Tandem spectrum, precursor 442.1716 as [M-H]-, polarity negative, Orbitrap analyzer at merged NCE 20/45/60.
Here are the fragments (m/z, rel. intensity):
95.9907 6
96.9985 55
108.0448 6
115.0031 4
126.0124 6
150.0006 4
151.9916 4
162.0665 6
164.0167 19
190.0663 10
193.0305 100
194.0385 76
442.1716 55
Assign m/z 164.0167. C8H6NOS-. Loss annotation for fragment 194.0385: C14H17FN2O. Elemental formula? C22H26FN5O2S. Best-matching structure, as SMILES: c1cccc(F)c1N1CCN(C(=O)CCCSc2ccc(NC(=O)C3CC3)nn2)CC1.
